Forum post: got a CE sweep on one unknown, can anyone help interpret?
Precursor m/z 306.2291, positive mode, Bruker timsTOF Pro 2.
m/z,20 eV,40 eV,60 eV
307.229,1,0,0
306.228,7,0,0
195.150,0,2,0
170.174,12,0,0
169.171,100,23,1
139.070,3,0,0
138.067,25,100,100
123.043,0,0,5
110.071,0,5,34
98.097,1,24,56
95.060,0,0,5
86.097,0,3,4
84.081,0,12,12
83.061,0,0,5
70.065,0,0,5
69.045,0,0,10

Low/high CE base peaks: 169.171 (C10H21N2+) / 138.067 (C6H8N3O+).
{"adduct": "[M+H]+", "fragments": "169.171 C10H21N2+, 138.067 C6H8N3O+, 110.071 C5H8N3+, 98.097 C6H12N+, 84.081 C5H10N+, 69.045 C3H5N2+", "formula": "C16H27N5O", "smiles": "N1(CC2CCN(C(=O)Nc3cc(C)n(C)n3)C2)CCCCC1"}
